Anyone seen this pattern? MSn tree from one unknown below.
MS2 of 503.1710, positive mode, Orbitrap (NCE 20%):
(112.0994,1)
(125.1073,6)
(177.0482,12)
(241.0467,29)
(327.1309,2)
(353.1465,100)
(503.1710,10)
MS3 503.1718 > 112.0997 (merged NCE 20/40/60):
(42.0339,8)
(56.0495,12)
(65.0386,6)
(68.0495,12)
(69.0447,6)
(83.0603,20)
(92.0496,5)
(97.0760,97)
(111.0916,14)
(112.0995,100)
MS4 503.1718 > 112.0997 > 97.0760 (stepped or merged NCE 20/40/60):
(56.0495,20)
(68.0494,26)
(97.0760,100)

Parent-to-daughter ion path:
C23H31N6OS3+ -(C17H19N4OS3)-> C6H12N2+ -(CH3)-> C5H9N2+
adduct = [M+H]+
formula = C23H30N6OS3
smiles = CSc1cc(C)nc(SC)c1NC(=O)CN1CCN(CCSc2nc3ccccc3[nH]2)CC1
